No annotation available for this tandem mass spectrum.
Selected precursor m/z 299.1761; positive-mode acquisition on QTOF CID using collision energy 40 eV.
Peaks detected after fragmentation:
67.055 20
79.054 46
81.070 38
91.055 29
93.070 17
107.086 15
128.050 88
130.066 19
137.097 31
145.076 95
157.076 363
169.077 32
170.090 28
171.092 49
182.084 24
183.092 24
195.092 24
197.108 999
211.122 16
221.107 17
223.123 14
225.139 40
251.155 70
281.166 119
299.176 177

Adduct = [M+H]+
Neutral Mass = 298.1681
Fragments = 281.166 C18H21N2O+, 197.108 C13H13N2+, 157.076 C10H9N2+
Formula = C18H22N2O2
Rdbe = 9
Groups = alcohol, aniline nitrogen, benzene ring, pyridine, pyrrolidine
Smiles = c1(N2CCCC2C2COCCC2O)ccc2ccccc2n1
